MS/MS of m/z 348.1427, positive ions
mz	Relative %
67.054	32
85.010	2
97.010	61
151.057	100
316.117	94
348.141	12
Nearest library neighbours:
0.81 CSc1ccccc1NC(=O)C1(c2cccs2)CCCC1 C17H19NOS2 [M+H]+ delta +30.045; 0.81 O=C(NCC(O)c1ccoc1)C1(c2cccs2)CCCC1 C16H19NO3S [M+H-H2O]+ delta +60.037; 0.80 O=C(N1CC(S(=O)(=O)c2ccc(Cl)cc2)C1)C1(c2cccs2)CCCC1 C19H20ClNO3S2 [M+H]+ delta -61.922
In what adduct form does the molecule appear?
[M+H]+
Which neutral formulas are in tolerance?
C19H22FNO2S (-0.3 ppm), C13H21F4NO5 (-0.5 ppm), C12H22N5O5P (-1.2 ppm), C12H26ClNO8 (+2.1 ppm), C11H26NO9P (+2.6 ppm); 31 CHNOPSFCl formulas within 5 ppm
Molecular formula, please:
C19H22FNO2S
SMILES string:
COC(CNC(=O)C1(c2cccs2)CCCC1)c1cccc(F)c1
Which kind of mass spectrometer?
Orbitrap ID-X
CE:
merged NCE 15/20/60
